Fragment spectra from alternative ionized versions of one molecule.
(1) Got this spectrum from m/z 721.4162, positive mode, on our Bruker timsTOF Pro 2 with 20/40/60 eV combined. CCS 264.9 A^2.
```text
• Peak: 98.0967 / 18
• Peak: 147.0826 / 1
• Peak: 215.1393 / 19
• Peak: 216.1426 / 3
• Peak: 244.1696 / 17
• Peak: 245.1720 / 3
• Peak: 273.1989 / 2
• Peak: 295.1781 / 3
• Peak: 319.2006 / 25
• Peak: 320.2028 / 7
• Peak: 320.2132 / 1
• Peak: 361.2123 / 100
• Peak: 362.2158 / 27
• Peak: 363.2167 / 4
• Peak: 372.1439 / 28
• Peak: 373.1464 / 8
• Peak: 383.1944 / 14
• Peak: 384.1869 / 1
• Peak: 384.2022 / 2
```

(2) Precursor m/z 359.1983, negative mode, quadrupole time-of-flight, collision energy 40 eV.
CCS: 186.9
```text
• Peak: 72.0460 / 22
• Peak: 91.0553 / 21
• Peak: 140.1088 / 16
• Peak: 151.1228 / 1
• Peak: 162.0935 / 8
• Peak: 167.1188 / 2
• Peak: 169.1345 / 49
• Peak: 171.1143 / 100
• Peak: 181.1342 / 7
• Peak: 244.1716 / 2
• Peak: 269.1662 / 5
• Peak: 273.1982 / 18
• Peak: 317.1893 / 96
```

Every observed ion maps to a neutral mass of 360.2045 from 721.4162 as [2M+H]+; 360.2056 from 359.1983 as [M-H]-.
1. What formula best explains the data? C20H28N2O4
2. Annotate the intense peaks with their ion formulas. from the [M-H]- precursor, 317.1893 C18H25N2O3-, 171.1143 C8H15N2O2-, 169.1345 C9H17N2O-, 91.0553 C7H7-, 72.0460 C3H6NO-
3. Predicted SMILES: C1CC(N(CC(=O)O)C(C)=O)CCN(C(=O)CCCc2ccccc2)C1
